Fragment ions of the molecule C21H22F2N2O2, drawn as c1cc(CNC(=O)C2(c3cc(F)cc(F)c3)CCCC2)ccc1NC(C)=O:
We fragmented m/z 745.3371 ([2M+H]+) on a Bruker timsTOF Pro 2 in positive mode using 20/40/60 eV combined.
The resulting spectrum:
373.172,100(C21H23F2N2O2+)  148.076,20  136.076,13  106.066,10
